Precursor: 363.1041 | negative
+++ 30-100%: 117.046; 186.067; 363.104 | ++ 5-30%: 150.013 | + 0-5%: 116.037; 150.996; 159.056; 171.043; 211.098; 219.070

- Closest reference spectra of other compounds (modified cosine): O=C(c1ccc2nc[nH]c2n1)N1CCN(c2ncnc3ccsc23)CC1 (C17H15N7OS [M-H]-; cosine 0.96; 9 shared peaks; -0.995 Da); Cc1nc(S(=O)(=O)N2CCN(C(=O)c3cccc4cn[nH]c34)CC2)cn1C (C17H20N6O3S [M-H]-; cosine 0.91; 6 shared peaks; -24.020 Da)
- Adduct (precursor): [M-H]-
- Chemical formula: C18H16N6OS
- SMILES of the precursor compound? O=C(c1ccc2cc[nH]c2n1)N1CCN(c2ncnc3ccsc23)CC1
- What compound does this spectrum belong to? 1-{1H-pyrrolo[2,3-b]pyridine-6-carbonyl}-4-{thieno[3,2-d]pyrimidin-4-yl}piperazine
- Which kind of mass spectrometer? Bruker timsTOF Pro 2
- CE: 20/40/60 eV combined
- CCS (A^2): 190.9
